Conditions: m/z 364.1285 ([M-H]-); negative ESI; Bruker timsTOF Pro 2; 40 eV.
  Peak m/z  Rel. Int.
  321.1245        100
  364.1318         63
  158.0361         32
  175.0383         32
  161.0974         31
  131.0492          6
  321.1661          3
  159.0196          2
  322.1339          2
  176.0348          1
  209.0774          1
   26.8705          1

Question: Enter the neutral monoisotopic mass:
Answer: 365.1376
Question: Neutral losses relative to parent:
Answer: CHNO (isocyanic acid) to 321.1245
Question: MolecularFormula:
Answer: C20H19N3O4
Question: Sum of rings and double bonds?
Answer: 13
Question: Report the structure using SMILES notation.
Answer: c1(-c2ccc(NC(=O)C3(c4ccccc4)CCOCC3)cc2)noc(=O)[nH]1
